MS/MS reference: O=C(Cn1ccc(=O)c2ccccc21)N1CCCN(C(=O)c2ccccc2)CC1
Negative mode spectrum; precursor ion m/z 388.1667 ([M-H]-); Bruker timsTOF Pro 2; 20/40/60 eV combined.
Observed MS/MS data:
184.040 1000 [C11H6NO2-], 388.166 670 [C23H22N3O3-], 262.088 215, 120.044 146 [C7H6NO-], 144.046 140 [C9H6NO-], 203.116 51, 158.060 46 [C10H8NO-], 156.046 42 [C10H6NO-], 128.049 42 [C9H6N-], 166.067 32,
130.066 27 [C9H8N-], 184.087 24
Collision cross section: 196.1
